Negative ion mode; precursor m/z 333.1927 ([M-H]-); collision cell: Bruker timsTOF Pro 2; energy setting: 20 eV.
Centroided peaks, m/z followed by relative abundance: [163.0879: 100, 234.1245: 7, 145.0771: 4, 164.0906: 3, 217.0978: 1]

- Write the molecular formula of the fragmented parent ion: C17H25N4O3-
- Calculated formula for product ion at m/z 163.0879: C9H11N2O-
- Which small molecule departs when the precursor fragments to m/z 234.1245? C5H9NO
- Suggest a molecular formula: C17H26N4O3
- Give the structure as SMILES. N(CCC(N)=O)(CC(=O)NC(=O)NC(C)(C)C)c1cccc(C)c1
